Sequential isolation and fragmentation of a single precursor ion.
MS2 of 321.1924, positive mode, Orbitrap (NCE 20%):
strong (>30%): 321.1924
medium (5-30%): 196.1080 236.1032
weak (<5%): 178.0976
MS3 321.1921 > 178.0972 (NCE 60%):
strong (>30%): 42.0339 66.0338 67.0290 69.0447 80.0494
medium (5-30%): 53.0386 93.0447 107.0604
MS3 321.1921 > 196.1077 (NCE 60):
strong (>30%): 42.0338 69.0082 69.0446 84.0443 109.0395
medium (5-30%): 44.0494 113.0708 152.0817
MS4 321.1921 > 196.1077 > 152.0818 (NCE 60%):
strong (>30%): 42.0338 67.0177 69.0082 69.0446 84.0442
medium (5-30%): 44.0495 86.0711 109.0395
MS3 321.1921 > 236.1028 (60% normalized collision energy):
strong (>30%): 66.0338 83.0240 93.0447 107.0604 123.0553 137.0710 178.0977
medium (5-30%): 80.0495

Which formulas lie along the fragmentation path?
C16H25N4O3+ -(C7H13NO2)-> C9H12N3O+
C16H25N4O3+ -(C7H11NO)-> C9H14N3O2+ -(C2H4O)-> C7H10N3O+
C16H25N4O3+ -(C5H11N)-> C11H14N3O3+
Question: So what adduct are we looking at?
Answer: [M+H]+
Question: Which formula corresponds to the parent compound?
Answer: C16H24N4O3
Question: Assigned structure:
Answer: Cc1cc(=O)n(CC(=O)NC2CCCC2)c(N2CCOCC2)n1
